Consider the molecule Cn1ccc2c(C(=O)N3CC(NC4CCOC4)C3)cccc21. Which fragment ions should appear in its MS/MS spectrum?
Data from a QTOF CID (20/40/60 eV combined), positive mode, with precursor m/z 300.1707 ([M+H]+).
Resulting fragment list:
77.0392 5 C6H5+
103.0552 11
126.0923 3 C7H12NO+
128.0506 3 C9H6N+
130.0662 44 C9H8N+
158.0617 100 C10H8NO+
300.1715 7 C17H22N3O2+
Collision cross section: 174.9
